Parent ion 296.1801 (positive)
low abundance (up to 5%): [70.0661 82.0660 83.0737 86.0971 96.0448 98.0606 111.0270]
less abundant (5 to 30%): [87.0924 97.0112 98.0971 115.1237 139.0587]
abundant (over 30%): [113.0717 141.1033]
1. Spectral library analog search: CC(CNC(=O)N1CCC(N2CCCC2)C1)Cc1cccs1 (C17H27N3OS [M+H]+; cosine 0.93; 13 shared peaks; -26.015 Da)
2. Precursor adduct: [M+H]+
3. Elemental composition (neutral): C15H25N3OS
4. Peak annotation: 141.1033 C7H13N2O+; 113.0717 C5H9N2O+; 98.0971 C6H12N+
5. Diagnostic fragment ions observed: 70.0661 = pyrrolinium (proline/pyrrolidine immonium)
6. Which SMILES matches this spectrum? CN(C)C1CCN(C(=O)NCC(C)(C)c2cccs2)C1
7. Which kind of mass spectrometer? Bruker timsTOF Pro 2
8. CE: 40 eV
9. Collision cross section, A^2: 165.9
